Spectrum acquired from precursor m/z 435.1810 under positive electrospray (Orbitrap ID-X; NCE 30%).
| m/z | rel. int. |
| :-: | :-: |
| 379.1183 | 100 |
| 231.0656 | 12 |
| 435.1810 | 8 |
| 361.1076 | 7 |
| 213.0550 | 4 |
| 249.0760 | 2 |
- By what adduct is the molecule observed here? [M+H]+
- What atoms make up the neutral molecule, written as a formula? C26H26O6
- Peak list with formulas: 379.1183 C22H19O6+, 361.1076 C22H17O5+, 213.0550 C13H9O3+
- List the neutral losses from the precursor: C4H8 (butene) to 379.1183
- Into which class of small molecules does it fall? Phenylpropanoids and polyketides > Isoflavonoids > Isoflavans
- Proposed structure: COc1cc(O)ccc1-c1coc2c(CC=C(C)C)c3c(c(O)c2c1=O)C=CC(C)(C)O3
